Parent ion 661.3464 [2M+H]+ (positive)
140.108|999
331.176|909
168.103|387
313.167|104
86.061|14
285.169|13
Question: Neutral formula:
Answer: C17H22N4O3
Question: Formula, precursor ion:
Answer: C34H45N8O6+
Question: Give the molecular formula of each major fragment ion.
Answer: 331.176 C17H23N4O3+; 168.103 C9H14NO2+; 140.108 C8H14NO+
Question: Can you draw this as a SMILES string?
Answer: Cc1ccc(-c2cc(NC(=O)C(C(C)C)N3CCCC3=O)[nH]n2)o1
Question: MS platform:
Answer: Bruker timsTOF Pro 2
Question: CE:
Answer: 20/40/60 eV combined
Question: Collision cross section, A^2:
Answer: 267.7
